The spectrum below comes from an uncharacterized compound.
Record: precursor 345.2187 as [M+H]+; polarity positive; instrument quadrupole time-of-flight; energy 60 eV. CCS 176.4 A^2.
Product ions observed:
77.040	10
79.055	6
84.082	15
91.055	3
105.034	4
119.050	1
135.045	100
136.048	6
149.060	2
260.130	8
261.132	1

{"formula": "C20H28N2O3", "smiles": "O=C(CCc1cccc2c1OCO2)N1CCCC1CN1CCCCC1"}
